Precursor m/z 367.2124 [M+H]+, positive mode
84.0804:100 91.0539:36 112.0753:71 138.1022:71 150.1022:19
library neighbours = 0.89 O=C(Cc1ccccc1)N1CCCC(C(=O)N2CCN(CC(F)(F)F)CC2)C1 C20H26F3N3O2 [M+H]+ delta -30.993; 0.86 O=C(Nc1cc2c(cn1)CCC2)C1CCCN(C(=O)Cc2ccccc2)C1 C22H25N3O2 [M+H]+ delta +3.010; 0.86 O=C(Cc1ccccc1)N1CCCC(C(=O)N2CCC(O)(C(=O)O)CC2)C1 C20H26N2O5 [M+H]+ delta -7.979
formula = C21H26N4O2
fragments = 138.1022 C7H12N3+, 112.0753 C6H10NO+, 84.0804 C5H10N+
smiles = Cn1nc2c(c1NC(=O)C1CCCN(C(=O)Cc3ccccc3)C1)CCC2
instrument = Orbitrap ID-X
collision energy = 60% (normalized)
